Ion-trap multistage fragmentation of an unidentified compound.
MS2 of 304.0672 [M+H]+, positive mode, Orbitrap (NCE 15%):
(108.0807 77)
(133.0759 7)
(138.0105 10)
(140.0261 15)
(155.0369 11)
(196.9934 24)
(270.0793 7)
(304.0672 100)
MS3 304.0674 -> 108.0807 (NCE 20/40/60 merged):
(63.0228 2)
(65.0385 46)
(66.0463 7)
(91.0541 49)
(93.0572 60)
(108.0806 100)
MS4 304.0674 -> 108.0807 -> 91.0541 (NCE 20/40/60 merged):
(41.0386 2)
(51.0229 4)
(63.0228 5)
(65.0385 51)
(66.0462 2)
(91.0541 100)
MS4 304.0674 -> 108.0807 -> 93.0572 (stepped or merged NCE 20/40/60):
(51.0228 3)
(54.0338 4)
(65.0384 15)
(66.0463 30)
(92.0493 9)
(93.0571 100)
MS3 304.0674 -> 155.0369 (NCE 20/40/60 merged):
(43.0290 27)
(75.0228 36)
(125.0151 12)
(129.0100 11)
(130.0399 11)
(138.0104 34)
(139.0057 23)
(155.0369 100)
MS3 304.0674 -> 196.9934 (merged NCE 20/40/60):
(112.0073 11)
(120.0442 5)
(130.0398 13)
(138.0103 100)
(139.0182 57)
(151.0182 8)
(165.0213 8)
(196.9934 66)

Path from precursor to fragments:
C15H15ClN3S+ -(C8H5ClN2S)-> C7H10N+ -(H3N)-> C7H7+
C15H15ClN3S+ -(C8H5ClN2S)-> C7H10N+ -(CH3)-> C6H7N+
C15H15ClN3S+ -(C8H7NS)-> C7H8ClN2+
C15H15ClN3S+ -(C7H9N)-> C8H6ClN2S+
{"formula": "C15H14ClN3S", "smiles": "Cc1ccc(NC(=S)NN=Cc2ccccc2Cl)cc1"}
